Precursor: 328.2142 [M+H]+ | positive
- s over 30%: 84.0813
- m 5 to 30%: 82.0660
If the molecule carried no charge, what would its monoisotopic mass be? 327.2059. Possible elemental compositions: C15H26FN5O2 (-0.4 ppm), C18H25N5O (+3.1 ppm), C13H31FN3O3P (-5.4 ppm); 16 CHNOPSFCl formulas within 10 ppm. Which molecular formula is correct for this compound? C18H25N5O. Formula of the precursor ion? C18H26N5O+. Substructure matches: amide; tertiary amine; nitrile; pyridine; piperazine; pyrrolidine. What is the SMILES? Cc1cc(C)c(C#N)c(N2CCN(C(=O)C3CCCN3C)CC2)n1. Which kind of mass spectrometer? Bruker timsTOF Pro 2. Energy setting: 60 eV. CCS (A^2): 180.2.
